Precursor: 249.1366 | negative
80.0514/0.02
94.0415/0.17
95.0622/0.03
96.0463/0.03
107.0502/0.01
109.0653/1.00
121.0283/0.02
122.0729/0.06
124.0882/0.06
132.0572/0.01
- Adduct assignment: [M-H]-
- Exact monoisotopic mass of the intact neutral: 250.1430
- Formula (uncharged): C12H18N4O2
- Can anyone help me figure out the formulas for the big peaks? 124.0882 C6H10N3-, 122.0729 C6H8N3-, 96.0463 C5H6NO-, 95.0622 C5H7N2-, 94.0415 C4H4N3-
- Rings/DBs: 6
- Connectivity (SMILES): CCc1cc(NC(=O)C2CCCC(=O)N2)n(C)n1
- Instrument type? Bruker timsTOF Pro 2
- Which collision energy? 60 eV
- Collision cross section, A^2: 163.9
